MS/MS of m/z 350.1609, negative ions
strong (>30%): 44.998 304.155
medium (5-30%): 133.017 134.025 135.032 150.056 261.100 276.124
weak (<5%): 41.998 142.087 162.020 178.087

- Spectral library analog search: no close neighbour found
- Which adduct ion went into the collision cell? [M+HCOO]-
- Formula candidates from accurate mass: C17H23NO4 (0.0 ppm), C12H24ClN5O2 (+2.8 ppm), C11H24N5O3P (+3.3 ppm), C14H24FNO5 (-3.8 ppm), C18H19N5 (-4.4 ppm); 10 CHNOPSFCl formulas within 5 ppm
- MolecularFormula: C17H23NO4
- Annotated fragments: 304.155 C17H22NO4-; 276.124 C15H18NO4-; 261.100 C14H15NO4-; 150.056 C8H8NO2-; 142.087 C7H12NO2-
- Which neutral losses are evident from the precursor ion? CH2O2 (formic acid from the adduct) to 304.155
- Canonical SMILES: CCC1OCCC1C(=O)NC1CCOc2ccc(OC)cc21
- MS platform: Orbitrap ID-X, MSn scans merged into one pseudo-MS2
- Collision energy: merged NCE 15/20/40/60
